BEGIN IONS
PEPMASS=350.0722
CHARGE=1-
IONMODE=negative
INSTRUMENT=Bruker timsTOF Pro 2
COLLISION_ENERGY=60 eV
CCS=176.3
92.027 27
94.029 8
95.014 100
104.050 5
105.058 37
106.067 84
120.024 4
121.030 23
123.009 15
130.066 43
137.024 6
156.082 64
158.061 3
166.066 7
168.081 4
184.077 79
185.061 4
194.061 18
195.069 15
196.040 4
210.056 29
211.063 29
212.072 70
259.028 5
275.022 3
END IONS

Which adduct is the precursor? [M-H]-
Neutral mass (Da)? 351.0777
Formula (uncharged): C16H17NO6S
Major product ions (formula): 121.030 C7H5O2-; 106.067 C7H8N-; 105.058 C7H7N-; 104.050 C7H6N-; 92.027 C6H4O-
Elucidated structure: COc1ccc(OC)c(S(=O)(=O)Nc2ccc(C)cc2C(=O)O)c1
Structure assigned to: 2-(2,5-dimethoxybenzenesulfonamido)-5-methylbenzoic acid
